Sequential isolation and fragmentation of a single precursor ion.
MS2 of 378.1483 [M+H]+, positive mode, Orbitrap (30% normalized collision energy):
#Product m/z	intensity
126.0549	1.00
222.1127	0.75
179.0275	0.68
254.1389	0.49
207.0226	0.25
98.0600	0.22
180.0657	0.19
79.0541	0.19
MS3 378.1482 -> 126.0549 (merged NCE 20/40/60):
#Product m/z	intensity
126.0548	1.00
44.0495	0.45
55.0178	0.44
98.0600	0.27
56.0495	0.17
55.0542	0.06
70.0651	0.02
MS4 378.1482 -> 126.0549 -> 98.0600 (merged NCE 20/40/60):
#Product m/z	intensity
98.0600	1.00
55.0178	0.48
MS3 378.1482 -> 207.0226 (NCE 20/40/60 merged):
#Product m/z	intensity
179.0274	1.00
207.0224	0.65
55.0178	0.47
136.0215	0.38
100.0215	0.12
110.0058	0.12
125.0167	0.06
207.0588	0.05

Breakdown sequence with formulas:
C18H24N3O4S+ -(C12H16N2O2S)-> C6H8NO2+ -(CO)-> C5H8NO+
C18H24N3O4S+ -(C9H17NO2)-> C9H7N2O2S+
FORMULA	C18H23N3O4S
SMILES	COC1CCC2OCCN(C(=O)CCc3nc(-c4cccs4)no3)C2C1
